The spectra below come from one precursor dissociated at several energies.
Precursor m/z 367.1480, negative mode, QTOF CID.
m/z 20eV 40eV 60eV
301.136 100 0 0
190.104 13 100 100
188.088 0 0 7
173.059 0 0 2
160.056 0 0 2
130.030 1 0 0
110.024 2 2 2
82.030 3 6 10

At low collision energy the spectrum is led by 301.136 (C17H18FN2O2-); at high energy, 190.104 (C12H13FN-) takes over.
Q: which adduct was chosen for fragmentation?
[M+HCOO]-
Main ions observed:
301.136 C17H18FN2O2-, 190.104 C12H13FN-, 82.030 C4H4NO-
What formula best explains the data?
C17H20F2N2O2
Proposed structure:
O=C1CCC(C(=O)NCC2(c3c(F)cccc3F)CCCC2)N1
